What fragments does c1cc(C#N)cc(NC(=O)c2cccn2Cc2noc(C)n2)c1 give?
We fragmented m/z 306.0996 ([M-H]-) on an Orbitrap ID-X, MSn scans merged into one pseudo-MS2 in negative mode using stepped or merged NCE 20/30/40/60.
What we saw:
large, >30%: [41.9980, 66.0344, 117.0452, 135.0189, 306.0978]
medium, 5-30%: [109.0400, 121.0400, 210.0662, 222.0657]
small, <5%: [91.0295, 167.0602, 172.0504, 192.0553, 194.0709, 195.0549]
